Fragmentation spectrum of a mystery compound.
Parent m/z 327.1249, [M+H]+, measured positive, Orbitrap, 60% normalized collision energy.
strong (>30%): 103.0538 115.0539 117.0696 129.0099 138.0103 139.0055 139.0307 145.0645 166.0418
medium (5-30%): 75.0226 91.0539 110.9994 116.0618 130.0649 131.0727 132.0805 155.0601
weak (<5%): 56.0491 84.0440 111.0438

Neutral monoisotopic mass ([M+H]+): 327.1249 - 1.0073 = 326.1176 Da
The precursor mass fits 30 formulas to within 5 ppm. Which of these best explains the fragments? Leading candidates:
C8H17F2N8O2P -1.2 ppm, 100%
C12H16ClFN8 +1.8 ppm, 83%
C18H19N2O2P -2.4 ppm, 90%
C19H19ClN2O -3.0 ppm, 99%
Rather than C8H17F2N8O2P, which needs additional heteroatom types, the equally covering C19H19ClN2O is selected (-3.0 ppm, RDBE 11).
Major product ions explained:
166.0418 C9H9ClN+, loss of C10H11NO
145.0645 C10H9O+, loss of C9H11ClN2
138.0103 C7H5ClN+, loss of C12H15NO
117.0696 C9H9+, loss of C10H11ClN2O
115.0539 C9H7+, loss of C10H13ClN2O
103.0538 C8H7+, loss of C11H13ClN2O
91.0539 C7H7+, loss of C12H13ClN2O; benzyl/tropylium
Proposed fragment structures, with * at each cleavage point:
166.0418 *N=C(CC)c1cccc(Cl)c1
145.0645 *C(=O)C1CC1c1ccccc1
138.0103 *N=C(*)c1cccc(Cl)c1
117.0696 *C1CC1c1ccccc1
Correct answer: CCC(=NNC(=O)C1CC1c1ccccc1)c1cccc(Cl)c1 with formula C19H19ClN2O
